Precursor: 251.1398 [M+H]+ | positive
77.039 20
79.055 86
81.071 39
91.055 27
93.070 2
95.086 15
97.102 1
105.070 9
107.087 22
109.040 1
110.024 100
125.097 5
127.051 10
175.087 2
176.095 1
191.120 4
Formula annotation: C13H18N2O3
Elemental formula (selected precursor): C13H19N2O3+
Annotate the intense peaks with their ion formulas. 110.024 C5H4NO2+; 107.087 C8H11+; 91.055 C7H7+; 81.071 C6H9+; 79.055 C6H7+
Moieties: amide
Structure, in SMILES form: Cc1cc(C(=O)NC2CCOC23CCCC3)no1
MS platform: Bruker timsTOF Pro 2
Which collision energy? 40 eV
CCS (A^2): 155.5
